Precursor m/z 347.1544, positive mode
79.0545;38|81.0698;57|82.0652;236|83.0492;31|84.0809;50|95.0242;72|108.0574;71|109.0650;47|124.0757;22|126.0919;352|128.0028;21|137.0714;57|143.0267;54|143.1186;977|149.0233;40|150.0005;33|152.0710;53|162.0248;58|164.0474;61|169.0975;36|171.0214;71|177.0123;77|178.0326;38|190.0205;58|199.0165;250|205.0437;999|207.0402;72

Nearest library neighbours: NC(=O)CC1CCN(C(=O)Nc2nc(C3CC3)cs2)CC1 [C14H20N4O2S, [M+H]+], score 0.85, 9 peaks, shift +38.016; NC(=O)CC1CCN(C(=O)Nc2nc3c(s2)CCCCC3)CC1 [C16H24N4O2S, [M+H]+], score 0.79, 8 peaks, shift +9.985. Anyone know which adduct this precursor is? [M+H]+. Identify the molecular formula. C17H22N4O2S. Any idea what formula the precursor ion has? C17H23N4O2S+. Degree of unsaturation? 9. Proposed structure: CCc1ccc2nc(NC(=O)N3CCC(CC(N)=O)CC3)sc2c1. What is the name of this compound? 4-(carbamoylmethyl)-N-(6-ethyl-1,3-benzothiazol-2-yl)piperidine-1-carboxamide. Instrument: Bruker timsTOF Pro 2. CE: 20/40/60 eV combined. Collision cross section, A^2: 186.2.
